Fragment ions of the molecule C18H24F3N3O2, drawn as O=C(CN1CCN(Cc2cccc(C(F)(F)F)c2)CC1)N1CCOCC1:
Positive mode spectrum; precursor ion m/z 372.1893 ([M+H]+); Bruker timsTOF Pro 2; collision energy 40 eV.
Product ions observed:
70.0655:12 = C4H8N+
98.0842:10 = C5H10N2+
159.0422:20 = C8H6F3+
214.0846:42 = C11H11F3N+
228.1000:2 = C12H13F3N+
257.1270:100 = C13H16F3N2+
Collision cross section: 185.1
